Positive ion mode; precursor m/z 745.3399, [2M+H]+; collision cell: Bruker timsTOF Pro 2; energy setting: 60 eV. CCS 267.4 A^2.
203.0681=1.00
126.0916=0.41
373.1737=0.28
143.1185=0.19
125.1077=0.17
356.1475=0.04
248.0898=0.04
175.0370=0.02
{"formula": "C18H23F3N2O3", "groups": "amide, lactam, benzene ring, trifluoromethyl", "name": "N-(2,2-dimethyl-6-oxopiperidin-3-yl)-2-methyl-2-[4-(trifluoromethoxy)phenyl]propanamide", "smiles": "CC(C)(C(=O)NC1CCC(=O)NC1(C)C)c1ccc(OC(F)(F)F)cc1"}
